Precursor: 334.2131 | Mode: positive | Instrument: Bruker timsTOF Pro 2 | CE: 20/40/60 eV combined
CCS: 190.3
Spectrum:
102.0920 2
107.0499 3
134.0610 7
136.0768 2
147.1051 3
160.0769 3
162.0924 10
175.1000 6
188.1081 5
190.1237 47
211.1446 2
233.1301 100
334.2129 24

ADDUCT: [M+H]+
FORMULA: C18H27N3O3
PRECURSOR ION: C18H28N3O3+
SMILES: CC1COCCN1C(=O)NC1CCCN(c2cccc(OC)c2)C1
